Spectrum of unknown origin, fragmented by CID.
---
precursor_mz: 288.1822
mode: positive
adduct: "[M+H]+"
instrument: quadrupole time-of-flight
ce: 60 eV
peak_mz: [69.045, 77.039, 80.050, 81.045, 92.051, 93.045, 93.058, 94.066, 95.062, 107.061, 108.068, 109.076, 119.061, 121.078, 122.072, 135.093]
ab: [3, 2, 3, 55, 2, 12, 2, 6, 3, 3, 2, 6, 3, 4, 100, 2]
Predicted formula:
C15H21N5O
Proposed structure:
CCn1cc(C2OCCC2CNc2ccnc(C)n2)cn1
